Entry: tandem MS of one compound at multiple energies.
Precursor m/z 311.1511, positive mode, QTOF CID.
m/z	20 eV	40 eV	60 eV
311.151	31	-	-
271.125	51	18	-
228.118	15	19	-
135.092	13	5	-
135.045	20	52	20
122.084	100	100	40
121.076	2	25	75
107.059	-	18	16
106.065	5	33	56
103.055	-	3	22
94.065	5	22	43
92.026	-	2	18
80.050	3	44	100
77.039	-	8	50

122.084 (C7H10N2+) rules the low-energy spectrum, and 80.050 (C5H6N+) rules the high-energy one.
- How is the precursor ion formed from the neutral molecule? [M+H]+
- State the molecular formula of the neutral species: C17H18N4O2
- SMILES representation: COc1ccc(-c2nc(CNC(C)c3ccncc3)no2)cc1
- Identified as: {[5-(4-methoxyphenyl)-1,2,4-oxadiazol-3-yl]methyl}[1-(pyridin-4-yl)ethyl]amine
